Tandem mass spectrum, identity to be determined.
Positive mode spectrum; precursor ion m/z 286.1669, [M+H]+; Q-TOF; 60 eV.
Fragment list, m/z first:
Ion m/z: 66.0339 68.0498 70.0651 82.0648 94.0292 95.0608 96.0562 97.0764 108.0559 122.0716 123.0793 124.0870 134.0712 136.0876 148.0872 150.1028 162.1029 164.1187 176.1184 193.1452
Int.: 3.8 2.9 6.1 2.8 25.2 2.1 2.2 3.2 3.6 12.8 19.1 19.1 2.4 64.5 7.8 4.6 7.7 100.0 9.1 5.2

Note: [M+H]+ assumed; M = 286.1669 - 1.0073 = 285.1596 Da.
Searched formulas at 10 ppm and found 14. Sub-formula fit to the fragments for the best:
C12H20FN5O2 -1.7 ppm, 100%
C15H19N5O +2.3 ppm, 100%
C13H24N3O2P -3.5 ppm, 100%
C12H23N5OS -9.5 ppm, 100%
Parsimony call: C15H19N5O (+2.3 ppm, RDBE 9) beats C12H20FN5O2, which covers the fragments equally but needs more heteroatom kinds.
Fragment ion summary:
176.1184 C10H14N3+, loss of C5H6N2O
164.1187 C9H14N3+, loss of C6H6N2O
148.0872 C8H10N3+, loss of C7H10N2O
136.0876 C7H10N3+, loss of C8H10N2O
124.0870 C6H10N3+, loss of C9H10N2O
122.0716 C6H8N3+, loss of C9H12N2O
94.0292 C5H4NO+, loss of C10H16N4
Substructures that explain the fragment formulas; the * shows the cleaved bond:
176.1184 *CCCC(C*)c1nnc2n1CCC2
124.0870 *C(*)c1nnc2n1CCC2
122.0716 *C(*)c1nnc2n1CCC2
94.0292 *C(=O)c1ccc[nH]1
Pretty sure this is 1-(1H-pyrrole-2-carbonyl)-3-{5H,6H,7H-pyrrolo[2,1-c][1,2,4]triazol-3-yl}piperidine, C15H19N5O, SMILES O=C(c1ccc[nH]1)N1CCCC(c2nnc3n2CCC3)C1.
